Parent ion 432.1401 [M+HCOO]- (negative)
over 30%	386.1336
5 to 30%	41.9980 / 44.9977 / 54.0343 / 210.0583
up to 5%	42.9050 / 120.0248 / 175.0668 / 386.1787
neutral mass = 387.1417
formula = C20H22FN3O2S
fragments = 386.1336 C20H21FN3O2S-; 54.0343 C3H4N-; 41.9980 CNO-
groups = amide, alcohol, benzene ring, thiophene, pyrazole, aryl fluoride
smiles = Cn1nc(-c2ccc(F)cc2)cc1C(=O)NCCC(CCO)c1cccs1
instrument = Orbitrap ID-X
collision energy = stepped or merged NCE 15/20/60
